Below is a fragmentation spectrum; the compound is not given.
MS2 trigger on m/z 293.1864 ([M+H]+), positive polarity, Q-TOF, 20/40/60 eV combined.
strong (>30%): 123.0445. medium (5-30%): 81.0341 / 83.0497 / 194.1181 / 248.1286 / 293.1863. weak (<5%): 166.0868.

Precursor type [M+H]+; M(neutral) = 293.1864 - 1.0073 = 292.1791 Da.
Against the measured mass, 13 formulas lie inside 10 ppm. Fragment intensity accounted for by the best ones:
C16H24N2O3 +1.5 ppm, 95%
C11H25ClN6O +4.4 ppm, 87%
C10H25N6O2P +5.0 ppm, 21%
Consensus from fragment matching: C16H24N2O3 (+1.5 ppm error, RDBE 6).
Assign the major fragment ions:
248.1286 C14H18NO3+, loss of dimethylamine or ethylamine (C2H7N)
194.1181 C11H16NO2+, loss of C5H9NO
123.0445 C7H7O2+, loss of C9H18N2O
83.0497 C5H7O+, loss of C11H18N2O2
81.0341 C5H5O+, loss of C11H20N2O2
Portions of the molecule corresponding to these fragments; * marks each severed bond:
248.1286 *CCN(CC1(*)CCOC1)C(=O)c1cc(C)oc1C
123.0445 *C(=O)c1cc(C)oc1C
83.0497 *CC1(*)CCOC1
Record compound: 9-(2,5-dimethylfuran-3-carbonyl)-6-ethyl-2-oxa-6,9-diazaspiro[4.5]decane [C16H24N2O3] CCN1CCN(C(=O)c2cc(C)oc2C)CC12CCOC2
